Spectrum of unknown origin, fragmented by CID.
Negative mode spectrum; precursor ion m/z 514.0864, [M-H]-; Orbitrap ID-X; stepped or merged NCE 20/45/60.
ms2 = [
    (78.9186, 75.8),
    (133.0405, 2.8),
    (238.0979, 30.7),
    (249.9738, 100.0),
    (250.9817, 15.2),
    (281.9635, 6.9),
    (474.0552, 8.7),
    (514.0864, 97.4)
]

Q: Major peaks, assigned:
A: 474.0552 C23H17BrN5O2-, 250.9817 C10H8BrN2O-, 238.0979 C14H12N3O-, 78.9186 Br-
Q: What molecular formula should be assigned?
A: C26H22BrN5O2
Q: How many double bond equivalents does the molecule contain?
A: 18
Q: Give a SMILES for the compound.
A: c1ccncc1CNC(=O)c1ccc(N(CC#C)Cc2cc3c(=O)nc(C)[nH]c3cc2Br)cc1
